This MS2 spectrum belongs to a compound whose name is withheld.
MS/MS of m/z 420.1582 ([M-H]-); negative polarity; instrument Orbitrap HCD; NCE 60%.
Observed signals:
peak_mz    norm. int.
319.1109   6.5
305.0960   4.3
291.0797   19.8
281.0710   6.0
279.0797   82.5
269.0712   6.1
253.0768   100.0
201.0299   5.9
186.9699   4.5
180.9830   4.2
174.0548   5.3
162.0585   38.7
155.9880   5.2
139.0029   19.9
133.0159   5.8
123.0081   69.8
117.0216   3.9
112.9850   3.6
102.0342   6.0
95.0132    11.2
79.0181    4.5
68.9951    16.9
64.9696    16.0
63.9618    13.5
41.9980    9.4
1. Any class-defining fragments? 41.9980 = cyanate
2. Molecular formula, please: C20H27N3O5S
3. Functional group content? amide, methoxy, sulfonamide, benzene ring, piperidine
4. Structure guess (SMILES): CCc1noc(NC(C)=O)c1-c1ccc(OC)c(S(=O)(=O)N2CCC(C)CC2)c1
5. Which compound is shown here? N-(3-ETHYL-4-{4-METHOXY-3-[(4-METHYLPIPERIDIN-1-YL)SULFONYL]PHENYL}-1,2-OXAZOL-5-YL)ACETAMIDE
